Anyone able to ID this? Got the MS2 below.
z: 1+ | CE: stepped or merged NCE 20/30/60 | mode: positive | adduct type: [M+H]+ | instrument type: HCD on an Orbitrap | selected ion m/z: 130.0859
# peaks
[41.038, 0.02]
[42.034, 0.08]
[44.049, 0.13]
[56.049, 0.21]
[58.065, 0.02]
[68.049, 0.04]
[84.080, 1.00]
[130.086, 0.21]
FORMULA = C6H11NO2
CLASS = Organic acids and derivatives > Carboxylic acids and derivatives
SMILES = CN(C)C1(C(=O)O)CC1
